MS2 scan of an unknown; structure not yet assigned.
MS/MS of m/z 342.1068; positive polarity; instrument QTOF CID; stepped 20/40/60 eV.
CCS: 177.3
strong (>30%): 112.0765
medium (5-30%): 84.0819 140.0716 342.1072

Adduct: [M+H]+
Formula: C15H14F3N3O3
Smiles: CN1CCC(C)(c2nc(-c3ccc(OC(F)(F)F)cc3)no2)C1=O
Name: 1,3-dimethyl-3-{3-[4-(trifluoromethoxy)phenyl]-1,2,4-oxadiazol-5-yl}pyrrolidin-2-one
